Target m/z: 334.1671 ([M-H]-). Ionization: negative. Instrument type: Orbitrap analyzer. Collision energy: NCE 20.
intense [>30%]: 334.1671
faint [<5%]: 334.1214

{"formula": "C19H21N5O", "precursor_ion": "C19H20N5O-"}
